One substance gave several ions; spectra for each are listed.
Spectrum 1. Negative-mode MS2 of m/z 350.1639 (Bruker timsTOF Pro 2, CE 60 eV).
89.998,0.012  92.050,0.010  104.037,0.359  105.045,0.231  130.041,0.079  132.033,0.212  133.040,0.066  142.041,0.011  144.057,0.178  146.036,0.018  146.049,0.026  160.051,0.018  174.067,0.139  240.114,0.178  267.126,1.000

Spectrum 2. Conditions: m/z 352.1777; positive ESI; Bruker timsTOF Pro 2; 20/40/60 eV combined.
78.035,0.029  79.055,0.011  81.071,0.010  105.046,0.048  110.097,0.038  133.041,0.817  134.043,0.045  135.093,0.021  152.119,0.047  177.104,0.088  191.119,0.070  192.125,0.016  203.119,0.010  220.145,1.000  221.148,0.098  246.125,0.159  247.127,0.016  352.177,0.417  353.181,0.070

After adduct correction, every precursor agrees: 351.1712 from 350.1639 as [M-H]-; 351.1704 from 352.1777 as [M+H]+.
Formula	C19H21N5O2
Fragments	from the [M-H]- precursor, 267.126 C15H15N4O-; 240.114 C14H14N3O-; 144.057 C8H6N3-; 105.045 C6H5N2-; 104.037 C6H4N2-
Smiles	Cc1[nH]c(C#N)cc1C(=O)N1CC2CCCC2(c2nnc(C3CC3)o2)C1
